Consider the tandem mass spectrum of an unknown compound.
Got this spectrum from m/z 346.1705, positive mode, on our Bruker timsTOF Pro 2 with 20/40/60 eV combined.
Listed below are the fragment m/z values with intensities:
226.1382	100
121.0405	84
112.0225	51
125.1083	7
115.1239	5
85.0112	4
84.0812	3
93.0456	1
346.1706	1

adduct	[M+H]+
formula	C17H23N5OS
smiles	Cc1ncsc1CN(C)CC1CCN(C(=O)Nc2ccncc2)C1
name	3-({methyl[(4-methyl-1,3-thiazol-5-yl)methyl]amino}methyl)-N-(pyridin-4-yl)pyrrolidine-1-carboxamide
